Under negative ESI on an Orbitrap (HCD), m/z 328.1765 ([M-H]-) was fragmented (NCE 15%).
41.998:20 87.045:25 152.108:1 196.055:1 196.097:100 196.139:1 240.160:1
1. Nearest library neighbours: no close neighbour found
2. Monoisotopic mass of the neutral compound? 329.1838
3. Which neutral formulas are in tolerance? C16H27NO6 (-0.2 ppm), C14H29F2NO3S (+0.5 ppm), C17H28FNO2S (+3.9 ppm), C17H23N5O2 (-4.2 ppm); 15 CHNOPSFCl formulas within 5 ppm
4. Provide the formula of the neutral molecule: C16H27NO6
5. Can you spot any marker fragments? 41.998 = cyanate
6. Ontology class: Amino acids, peptides, and analogues
7. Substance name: Gabapentin enacarbil
8. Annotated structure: CC(OC(=O)NCC1(CC(=O)O)CCCCC1)OC(=O)C(C)C
